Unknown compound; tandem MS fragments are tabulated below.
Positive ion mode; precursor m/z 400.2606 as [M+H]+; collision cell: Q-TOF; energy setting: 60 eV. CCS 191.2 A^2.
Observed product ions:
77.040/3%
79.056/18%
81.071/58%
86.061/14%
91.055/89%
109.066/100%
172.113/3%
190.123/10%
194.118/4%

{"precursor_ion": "C23H34N3O3+", "diagnostic_ions": "91.055 = benzyl/tropylium, 77.040 = phenyl", "formula": "C23H33N3O3", "groups": "amide; lactam; alcohol; tertiary amine; benzene ring; pyrrolidine", "smiles": "O=C(NCC1CC(O)CN1Cc1ccccc1)C1CCCCC1N1CCCC1=O"}
